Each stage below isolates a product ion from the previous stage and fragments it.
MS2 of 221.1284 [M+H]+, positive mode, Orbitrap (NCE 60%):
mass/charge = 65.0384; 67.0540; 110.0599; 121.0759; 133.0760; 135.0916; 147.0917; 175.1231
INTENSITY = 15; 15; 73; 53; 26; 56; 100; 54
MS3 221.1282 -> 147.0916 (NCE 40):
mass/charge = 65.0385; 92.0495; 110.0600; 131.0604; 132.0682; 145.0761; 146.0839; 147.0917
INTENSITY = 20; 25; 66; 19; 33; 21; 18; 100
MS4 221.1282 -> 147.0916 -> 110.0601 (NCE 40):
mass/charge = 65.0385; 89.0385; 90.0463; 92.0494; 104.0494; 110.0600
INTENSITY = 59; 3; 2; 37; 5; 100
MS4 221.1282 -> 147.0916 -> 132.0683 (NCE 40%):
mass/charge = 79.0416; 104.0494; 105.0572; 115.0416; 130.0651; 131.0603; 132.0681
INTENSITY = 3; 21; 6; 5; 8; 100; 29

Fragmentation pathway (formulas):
C12H17N2O2+ -(C3H6O2)-> C9H11N2+ -(CH3)-> C8H8N2+
1. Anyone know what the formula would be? C12H16N2O2
2. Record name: 1-(5-METHYLPYRIDIN-2-YL)PIPERIDINE-3-CARBOXYLIC ACID
3. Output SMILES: Cc1ccc(N2CCCC(C(=O)O)C2)nc1
